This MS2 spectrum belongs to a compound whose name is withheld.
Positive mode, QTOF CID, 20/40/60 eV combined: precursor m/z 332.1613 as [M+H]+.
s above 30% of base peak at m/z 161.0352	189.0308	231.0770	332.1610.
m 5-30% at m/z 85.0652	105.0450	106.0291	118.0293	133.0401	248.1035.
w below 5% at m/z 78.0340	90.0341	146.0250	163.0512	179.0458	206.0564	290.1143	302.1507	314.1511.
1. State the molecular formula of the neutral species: C17H21N3O4
2. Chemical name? 2,4-dioxo-N-[(oxolan-2-yl)methyl]-3-(propan-2-yl)-1,2,3,4-tetrahydroquinazoline-7-carboxamide
3. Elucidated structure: CC(C)n1c(=O)[nH]c2cc(C(=O)NCC3CCCO3)ccc2c1=O
